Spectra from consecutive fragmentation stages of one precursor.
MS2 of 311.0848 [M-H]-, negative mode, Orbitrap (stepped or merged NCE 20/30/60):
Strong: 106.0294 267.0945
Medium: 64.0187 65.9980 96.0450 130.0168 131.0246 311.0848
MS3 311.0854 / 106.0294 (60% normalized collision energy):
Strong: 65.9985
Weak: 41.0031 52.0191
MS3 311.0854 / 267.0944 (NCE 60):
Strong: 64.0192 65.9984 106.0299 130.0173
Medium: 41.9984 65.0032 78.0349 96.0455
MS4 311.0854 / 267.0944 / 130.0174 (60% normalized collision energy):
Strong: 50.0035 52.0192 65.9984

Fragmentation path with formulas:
C14H13F2N2O4-, minus C8H9F2NO3 gives C6H4NO-
C14H13F2N2O4-, minus CO2 gives C13H13F2N2O2-, minus C6H11F2O gives C7H2N2O-
{"formula": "C14H14F2N2O4", "smiles": "C=CCC(C)(NC(=O)c1cc2occ(C(=O)O)c2[nH]1)C(F)F", "name": "5-[(1,1-difluoro-2-methylpent-4-en-2-yl)carbamoyl]-4H-furo[3,2-b]pyrrole-3-carboxylic acid"}
